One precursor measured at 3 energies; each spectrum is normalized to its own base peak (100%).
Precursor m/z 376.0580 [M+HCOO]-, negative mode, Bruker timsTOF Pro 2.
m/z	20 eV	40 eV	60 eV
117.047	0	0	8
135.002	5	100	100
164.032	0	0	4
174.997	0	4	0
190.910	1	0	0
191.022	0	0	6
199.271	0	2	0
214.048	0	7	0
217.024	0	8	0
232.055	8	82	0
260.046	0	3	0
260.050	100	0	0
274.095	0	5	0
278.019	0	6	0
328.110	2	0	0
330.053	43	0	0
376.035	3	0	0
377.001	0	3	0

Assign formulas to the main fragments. 330.053 C13H11F3N3O2S-; 260.050 C12H10N3O2S-
Deduce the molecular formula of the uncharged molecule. C13H12F3N3O2S
Enter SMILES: c12ccncc1nc(C(=O)N1CCCC(O)(C(F)(F)F)C1)s2
